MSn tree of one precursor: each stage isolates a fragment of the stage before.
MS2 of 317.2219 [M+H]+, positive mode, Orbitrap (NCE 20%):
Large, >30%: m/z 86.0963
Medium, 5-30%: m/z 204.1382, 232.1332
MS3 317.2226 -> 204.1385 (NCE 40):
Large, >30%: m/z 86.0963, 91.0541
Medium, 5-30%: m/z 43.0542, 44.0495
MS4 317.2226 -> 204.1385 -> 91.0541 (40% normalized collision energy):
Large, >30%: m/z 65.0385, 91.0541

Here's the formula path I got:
C19H29N2O2+ -(C6H11NO)-> C13H18NO+ -(C6H11NO)-> C7H7+
formula: C19H28N2O2
smiles: C1CCCCN1C(=O)C(CC(C)C)NC(=O)Cc1ccccc1
